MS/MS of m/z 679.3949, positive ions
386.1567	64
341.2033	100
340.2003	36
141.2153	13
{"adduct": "[2M+H]+", "formula": "C20H25N3O2", "fragments": "340.2003 C20H26N3O2+", "rdbe": "10", "instrument": "Bruker timsTOF Pro 2", "collision_energy": "20 eV", "ccs": "260.3"}
